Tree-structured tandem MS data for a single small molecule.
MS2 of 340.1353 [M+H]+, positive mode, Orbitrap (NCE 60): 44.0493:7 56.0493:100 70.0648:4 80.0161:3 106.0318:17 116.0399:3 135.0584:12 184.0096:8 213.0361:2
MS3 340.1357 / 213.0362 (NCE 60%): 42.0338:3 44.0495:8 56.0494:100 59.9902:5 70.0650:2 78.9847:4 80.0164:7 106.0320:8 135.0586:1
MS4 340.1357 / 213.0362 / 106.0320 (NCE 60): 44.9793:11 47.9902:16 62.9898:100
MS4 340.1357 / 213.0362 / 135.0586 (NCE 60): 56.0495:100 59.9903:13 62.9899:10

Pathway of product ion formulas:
C12H26N3O4S2+, minus C7H13NO gives C5H13N2O3S2+, minus C2H5NO2S gives C3H8NOS+
C12H26N3O4S2+, minus C7H13NO gives C5H13N2O3S2+, minus CH2O2S gives C4H11N2OS+
Top-ranked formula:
C12H25N3O4S2
Structure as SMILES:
CCC(C)(C)CNC(=O)N1CCS(=O)(=NS(C)(=O)=O)CC1
